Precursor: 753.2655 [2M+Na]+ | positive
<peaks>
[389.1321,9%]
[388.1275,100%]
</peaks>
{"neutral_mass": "365.1376", "formula": "C20H19N3O4", "precursor_ion": "C40H38N6NaO8+", "fragments": "388.1275 C20H19N3NaO4+", "instrument": "Bruker timsTOF Pro 2", "collision_energy": "60 eV", "ccs": "259.5"}
